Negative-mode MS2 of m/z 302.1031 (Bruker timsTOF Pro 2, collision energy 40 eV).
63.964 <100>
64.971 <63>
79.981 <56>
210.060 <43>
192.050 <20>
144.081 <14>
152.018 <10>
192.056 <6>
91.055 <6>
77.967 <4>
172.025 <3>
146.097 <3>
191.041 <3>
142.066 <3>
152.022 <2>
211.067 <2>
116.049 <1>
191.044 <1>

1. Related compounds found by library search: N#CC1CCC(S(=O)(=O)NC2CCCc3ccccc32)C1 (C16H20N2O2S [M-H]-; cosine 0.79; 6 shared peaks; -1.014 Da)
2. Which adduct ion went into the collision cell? [M-H]-
3. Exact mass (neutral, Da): 303.1105
4. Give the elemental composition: C14H19F2NO2S
5. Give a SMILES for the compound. CC(F)(F)CCS(=O)(=O)NC1CCCc2ccccc21
